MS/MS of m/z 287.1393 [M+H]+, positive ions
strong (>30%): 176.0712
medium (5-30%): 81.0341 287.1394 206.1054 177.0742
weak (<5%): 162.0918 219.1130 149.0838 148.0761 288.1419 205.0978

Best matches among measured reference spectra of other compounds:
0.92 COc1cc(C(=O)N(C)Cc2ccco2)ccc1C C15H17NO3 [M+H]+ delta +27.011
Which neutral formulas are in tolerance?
C8H20ClFN6O2 (0.0 ppm), C16H18N2O3 (+1.0 ppm), C11H19ClN6O (+4.0 ppm), C11H18F4N2O2 (+5.5 ppm), C9H15FN8O2 (+6.4 ppm); 31 CHNOPSFCl formulas within 10 ppm
Molecular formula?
C16H18N2O3
Which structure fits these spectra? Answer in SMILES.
CN(Cc1ccco1)C(=O)c1ccc2c(c1)N(C)CCO2
Instrument:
Bruker timsTOF Pro 2
Energy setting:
20 eV
CCS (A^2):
166.2
